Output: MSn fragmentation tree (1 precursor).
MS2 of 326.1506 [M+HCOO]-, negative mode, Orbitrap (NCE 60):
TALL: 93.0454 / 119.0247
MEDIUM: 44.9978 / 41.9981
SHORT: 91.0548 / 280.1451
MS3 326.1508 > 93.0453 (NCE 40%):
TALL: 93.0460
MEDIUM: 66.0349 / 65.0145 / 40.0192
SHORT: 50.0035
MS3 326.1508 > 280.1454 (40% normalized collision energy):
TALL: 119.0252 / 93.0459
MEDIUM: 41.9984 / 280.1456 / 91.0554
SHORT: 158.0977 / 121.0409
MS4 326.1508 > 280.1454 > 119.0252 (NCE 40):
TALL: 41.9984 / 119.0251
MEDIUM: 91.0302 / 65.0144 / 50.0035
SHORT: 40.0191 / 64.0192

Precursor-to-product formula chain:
C18H20N3O3- -(C13H15NO3)-> C5H5N2-
C18H20N3O3- -(CH2O2)-> C17H18N3O- -(C11H15N)-> C6H3N2O-
Anyone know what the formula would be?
C17H19N3O
Structure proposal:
O=C(Nc1ccncc1)N1CCC(Cc2ccccc2)C1
